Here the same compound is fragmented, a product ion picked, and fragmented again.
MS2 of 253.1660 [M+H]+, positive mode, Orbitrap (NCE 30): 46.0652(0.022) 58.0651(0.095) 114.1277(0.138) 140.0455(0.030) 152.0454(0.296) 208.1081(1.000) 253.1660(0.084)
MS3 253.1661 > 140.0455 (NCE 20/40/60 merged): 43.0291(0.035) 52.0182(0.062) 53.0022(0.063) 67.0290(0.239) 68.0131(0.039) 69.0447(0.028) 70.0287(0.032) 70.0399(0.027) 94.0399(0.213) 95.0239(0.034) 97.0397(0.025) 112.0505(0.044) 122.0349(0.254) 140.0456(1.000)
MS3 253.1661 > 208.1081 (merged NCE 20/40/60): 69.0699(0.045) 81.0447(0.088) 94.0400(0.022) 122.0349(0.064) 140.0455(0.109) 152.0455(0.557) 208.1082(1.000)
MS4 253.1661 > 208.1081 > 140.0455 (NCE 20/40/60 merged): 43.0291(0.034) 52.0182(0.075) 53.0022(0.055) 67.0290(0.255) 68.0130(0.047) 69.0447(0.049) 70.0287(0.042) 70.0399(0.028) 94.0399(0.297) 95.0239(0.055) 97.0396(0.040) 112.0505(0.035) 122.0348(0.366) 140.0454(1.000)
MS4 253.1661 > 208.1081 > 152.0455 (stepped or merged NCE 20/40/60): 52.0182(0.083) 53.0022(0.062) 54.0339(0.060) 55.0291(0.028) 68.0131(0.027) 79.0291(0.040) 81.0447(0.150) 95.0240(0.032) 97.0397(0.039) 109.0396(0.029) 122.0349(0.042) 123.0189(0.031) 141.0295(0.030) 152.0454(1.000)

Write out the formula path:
C12H21N4O2+ -(C7H15N)-> C5H6N3O2+
C12H21N4O2+ -(C2H7N)-> C10H14N3O2+ -(C5H8)-> C5H6N3O2+
C12H21N4O2+ -(C2H7N)-> C10H14N3O2+ -(C4H8)-> C6H6N3O2+
formula: C12H20N4O2
smiles: CN(C)CC(C)(C)CNc1ncc(C(=O)O)cn1
